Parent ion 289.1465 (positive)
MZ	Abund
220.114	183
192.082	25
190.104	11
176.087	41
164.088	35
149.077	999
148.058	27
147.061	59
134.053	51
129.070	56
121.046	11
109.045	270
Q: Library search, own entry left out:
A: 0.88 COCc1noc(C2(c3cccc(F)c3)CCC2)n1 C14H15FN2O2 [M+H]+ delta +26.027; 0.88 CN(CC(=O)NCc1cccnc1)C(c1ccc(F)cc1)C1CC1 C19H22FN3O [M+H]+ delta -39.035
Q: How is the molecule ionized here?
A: [M+H]+
Q: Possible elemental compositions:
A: C7H19ClF2N8 (+1.0 ppm), C15H17FN4O (+2.0 ppm), C8H14F2N10 (+7.4 ppm); 23 CHNOPSFCl formulas within 10 ppm
Q: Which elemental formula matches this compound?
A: C15H17FN4O
Q: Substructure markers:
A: 109.045 = fluorobenzyl
Q: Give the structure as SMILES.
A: CC1c2cc(F)ccc2CCN1C(=O)CCn1cncn1
Q: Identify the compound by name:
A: 1-(7-fluoro-1-methyl-1,2,3,4-tetrahydroisoquinolin-2-yl)-3-(1H-1,2,4-triazol-1-yl)propan-1-one
Q: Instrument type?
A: Bruker timsTOF Pro 2
Q: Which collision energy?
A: 40 eV
Q: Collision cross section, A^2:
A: 172.8
